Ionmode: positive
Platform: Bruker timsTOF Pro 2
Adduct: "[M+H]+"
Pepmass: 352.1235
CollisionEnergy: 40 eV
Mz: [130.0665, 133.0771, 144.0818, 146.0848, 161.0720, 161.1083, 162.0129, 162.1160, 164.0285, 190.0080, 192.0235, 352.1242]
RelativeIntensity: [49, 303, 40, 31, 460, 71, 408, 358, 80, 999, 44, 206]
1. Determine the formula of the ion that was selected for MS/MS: C18H18N5OS+
2. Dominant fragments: 190.0080 C8H4N3OS+; 162.0129 C7H4N3S+; 161.0720 C9H9N2O+
3. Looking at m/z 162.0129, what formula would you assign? C7H4N3S+
4. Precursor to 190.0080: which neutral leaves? C10H14N2
5. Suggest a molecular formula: C18H17N5OS
6. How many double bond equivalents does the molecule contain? 13
7. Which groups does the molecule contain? amide, aniline nitrogen, benzene ring, thiazole, pyrimidine
8. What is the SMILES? O=C(c1cnc(-c2ncccn2)s1)N1CCCN(C)c2ccccc21
